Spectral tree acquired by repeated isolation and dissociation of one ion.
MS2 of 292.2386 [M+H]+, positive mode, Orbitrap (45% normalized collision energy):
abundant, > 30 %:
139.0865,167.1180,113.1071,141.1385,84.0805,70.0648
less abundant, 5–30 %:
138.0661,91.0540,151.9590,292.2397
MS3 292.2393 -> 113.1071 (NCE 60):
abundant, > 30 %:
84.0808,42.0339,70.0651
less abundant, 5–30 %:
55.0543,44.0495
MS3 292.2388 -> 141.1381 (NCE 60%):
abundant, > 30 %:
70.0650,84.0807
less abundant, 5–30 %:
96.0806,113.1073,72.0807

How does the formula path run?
C17H30N3O+ -(C11H17NO)-> C6H13N2+
C17H30N3O+ -(C9H13NO)-> C8H17N2+
Formula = C17H29N3O
Smiles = O=C(NCC12CCC(CC1)C2)N1CCC(N2CCCC2)C1
